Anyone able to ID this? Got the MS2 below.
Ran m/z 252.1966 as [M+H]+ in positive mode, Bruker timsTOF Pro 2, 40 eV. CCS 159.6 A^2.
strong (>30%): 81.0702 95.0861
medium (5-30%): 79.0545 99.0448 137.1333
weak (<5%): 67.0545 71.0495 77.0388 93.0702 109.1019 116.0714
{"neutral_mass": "251.1885", "precursor_ion": "C15H26NO2+", "fragments": "137.1333 C10H17+; 116.0714 C5H10NO2+; 99.0448 C5H7O2+; 95.0861 C7H11+; 81.0702 C6H9+; 79.0545 C6H7+; 71.0495 C4H7O+; 67.0545 C5H7+", "formula": "C15H25NO2", "smiles": "CC1(C)C2CCC1(C)C(NC(=O)C1CCOC1)C2"}
